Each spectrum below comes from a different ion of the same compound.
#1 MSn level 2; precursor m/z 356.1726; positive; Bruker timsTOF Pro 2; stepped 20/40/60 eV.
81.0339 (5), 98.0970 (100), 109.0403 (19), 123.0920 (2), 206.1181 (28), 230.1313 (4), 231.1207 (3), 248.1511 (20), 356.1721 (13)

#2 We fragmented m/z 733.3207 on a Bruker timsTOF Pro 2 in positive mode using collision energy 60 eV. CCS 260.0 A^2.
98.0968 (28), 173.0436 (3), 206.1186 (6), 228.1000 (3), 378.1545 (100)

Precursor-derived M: 355.1653 from 356.1726 as [M+H]+, 355.1657 from 733.3207 as [2M+Na]+.
Suggest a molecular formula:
C18H21N5O3
MS2 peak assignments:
from the [2M+Na]+ precursor, 378.1545 C18H21N5NaO3+; 206.1186 C12H16NO2+; 173.0436 C6H6N4NaO+; 98.0968 C6H12N+
What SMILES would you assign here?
Cn1cc(-c2nc(C3CCCCCN3C(=O)Cc3ccoc3)no2)cn1
